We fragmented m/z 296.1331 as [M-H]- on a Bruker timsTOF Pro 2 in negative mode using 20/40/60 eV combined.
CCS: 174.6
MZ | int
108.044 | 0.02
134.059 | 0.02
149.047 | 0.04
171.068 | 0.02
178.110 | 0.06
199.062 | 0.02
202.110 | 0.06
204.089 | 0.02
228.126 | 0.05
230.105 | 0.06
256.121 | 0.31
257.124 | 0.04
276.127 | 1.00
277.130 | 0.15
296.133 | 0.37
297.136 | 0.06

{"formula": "C13H17F2N5O", "groups": "amide, secondary amine, piperazine, pyrimidine", "smiles": "O=C(Nc1cnc(N2CCNCC2)nc1)C1CC(F)(F)C1"}
